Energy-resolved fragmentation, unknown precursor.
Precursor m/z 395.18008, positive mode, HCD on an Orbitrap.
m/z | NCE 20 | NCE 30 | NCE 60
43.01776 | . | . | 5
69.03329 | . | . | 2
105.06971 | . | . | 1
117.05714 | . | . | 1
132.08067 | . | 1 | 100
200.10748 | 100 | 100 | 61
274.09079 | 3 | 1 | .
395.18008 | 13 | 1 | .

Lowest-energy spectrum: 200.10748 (C13H14NO+) on top. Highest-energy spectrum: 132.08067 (C9H10N+) on top.
Question: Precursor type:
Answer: [M+H]+
Question: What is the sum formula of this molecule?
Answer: C23H26N2O2S
Question: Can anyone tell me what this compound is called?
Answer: iCRT3
Question: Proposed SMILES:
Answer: CCc1ccc(-c2nc(CSCC(=O)NCCc3ccccc3)c(C)o2)cc1
